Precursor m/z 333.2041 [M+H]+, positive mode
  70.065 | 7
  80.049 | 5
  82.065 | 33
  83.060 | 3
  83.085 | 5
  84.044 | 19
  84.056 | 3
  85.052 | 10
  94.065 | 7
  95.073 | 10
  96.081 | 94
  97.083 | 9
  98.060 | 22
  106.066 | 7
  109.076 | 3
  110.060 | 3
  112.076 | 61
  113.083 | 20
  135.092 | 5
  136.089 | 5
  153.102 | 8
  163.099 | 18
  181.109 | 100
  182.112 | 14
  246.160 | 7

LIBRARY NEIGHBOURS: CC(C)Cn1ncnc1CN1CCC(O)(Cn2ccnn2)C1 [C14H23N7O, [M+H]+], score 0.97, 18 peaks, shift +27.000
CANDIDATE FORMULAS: C8H26ClFN10O (+1.4 ppm), C16H24N6O2 (+2.3 ppm), C16H32N2OS2 (+3.7 ppm), C11H25ClN10 (+4.8 ppm), C18H33ClOS (+8.3 ppm); 28 CHNOPSFCl formulas within 10 ppm
FORMULA: C16H24N6O2
FRAGMENTS: 181.109 C8H13N4O+, 112.076 C6H10NO+, 96.081 C6H10N+
DIAGNOSTIC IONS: 70.065 = pyrrolinium (proline/pyrrolidine immonium)
SMILES: OC1(Cn2ccnn2)CCN(Cc2noc(C3CCCCC3)n2)C1
INSTRUMENT: Bruker timsTOF Pro 2
COLLISION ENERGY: 40 eV
CCS: 183.5
